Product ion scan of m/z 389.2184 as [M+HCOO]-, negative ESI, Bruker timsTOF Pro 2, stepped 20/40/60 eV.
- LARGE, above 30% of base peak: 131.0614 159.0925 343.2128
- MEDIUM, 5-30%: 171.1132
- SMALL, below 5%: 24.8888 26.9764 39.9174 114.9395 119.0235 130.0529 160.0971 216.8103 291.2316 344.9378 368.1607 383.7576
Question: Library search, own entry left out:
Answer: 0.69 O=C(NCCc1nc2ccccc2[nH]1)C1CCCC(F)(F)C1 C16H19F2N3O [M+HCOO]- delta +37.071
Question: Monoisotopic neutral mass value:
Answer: 344.2212
Question: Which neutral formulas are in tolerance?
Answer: C18H32O6 (+0.9 ppm), C19H28N4O2 (-3.0 ppm), C17H27F3N4 (+4.1 ppm), C16H29FN4O3 (-6.3 ppm), C18H33ClN2O2 (-8.3 ppm); 25 CHNOPSFCl formulas within 10 ppm
Question: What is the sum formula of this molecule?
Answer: C19H28N4O2
Question: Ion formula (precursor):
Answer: C20H29N4O4-
Question: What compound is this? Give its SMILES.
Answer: CCn1c(CCNC(=O)N2CCOC(C)(CC)C2)nc2ccccc21
Question: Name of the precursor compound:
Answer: 2-ethyl-N-[2-(1-ethyl-1H-1,3-benzodiazol-2-yl)ethyl]-2-methylmorpholine-4-carboxamide
